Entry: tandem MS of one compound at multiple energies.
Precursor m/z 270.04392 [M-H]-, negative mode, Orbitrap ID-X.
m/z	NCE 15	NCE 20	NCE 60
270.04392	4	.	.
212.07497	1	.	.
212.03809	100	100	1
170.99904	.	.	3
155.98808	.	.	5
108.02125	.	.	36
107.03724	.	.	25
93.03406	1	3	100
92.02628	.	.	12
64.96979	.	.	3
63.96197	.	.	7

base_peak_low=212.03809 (C9H10NO3S-); base_peak_high=93.03406 (C6H5O-)
For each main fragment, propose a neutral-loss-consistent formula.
212.03809 C9H10NO3S-, 93.03406 C6H5O-, 92.02628 C6H4O-
Molecular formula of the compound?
C11H13NO5S
Any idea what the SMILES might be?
C=CCNS(=O)(=O)c1ccc(OCC(=O)O)cc1
